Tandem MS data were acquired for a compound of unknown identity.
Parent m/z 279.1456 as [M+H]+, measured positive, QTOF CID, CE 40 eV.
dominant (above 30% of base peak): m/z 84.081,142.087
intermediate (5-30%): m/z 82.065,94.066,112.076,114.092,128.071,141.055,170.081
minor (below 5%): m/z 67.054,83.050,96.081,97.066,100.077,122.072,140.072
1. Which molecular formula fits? C13H18N4O3
2. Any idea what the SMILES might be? CC1(C(=O)O)CCN(C(=O)Cn2cc(C3CC3)nn2)C1
